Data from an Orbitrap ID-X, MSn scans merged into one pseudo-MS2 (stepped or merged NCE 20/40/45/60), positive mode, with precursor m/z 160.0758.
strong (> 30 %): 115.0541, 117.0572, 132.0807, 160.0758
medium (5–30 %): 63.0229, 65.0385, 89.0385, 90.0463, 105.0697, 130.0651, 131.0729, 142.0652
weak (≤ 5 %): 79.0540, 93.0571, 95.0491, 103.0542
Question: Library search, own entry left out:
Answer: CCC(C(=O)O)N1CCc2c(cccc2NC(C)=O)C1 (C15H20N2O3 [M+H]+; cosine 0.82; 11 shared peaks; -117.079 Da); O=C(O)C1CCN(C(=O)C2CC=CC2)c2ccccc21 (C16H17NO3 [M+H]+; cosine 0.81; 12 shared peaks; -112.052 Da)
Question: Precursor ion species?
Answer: [M+H]+
Question: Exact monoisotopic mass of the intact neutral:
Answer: 159.0684
Question: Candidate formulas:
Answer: C10H9NO (+0.7 ppm)
Question: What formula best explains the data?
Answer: C10H9NO
Question: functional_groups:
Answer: aniline nitrogen, benzene ring, furan
Question: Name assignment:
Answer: 3-(furan-2-yl)aniline
Question: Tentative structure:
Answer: Nc1cccc(-c2ccco2)c1
